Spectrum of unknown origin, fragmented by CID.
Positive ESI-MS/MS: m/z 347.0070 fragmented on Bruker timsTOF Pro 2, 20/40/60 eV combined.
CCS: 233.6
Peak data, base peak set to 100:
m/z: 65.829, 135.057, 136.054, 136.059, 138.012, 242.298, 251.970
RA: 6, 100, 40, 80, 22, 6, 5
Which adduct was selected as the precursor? [M+H]+
Q: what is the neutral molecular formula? C12H15BrN2O3S
Proposed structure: O=C(NCCc1sccc1Br)NC1CC(C(=O)O)C1
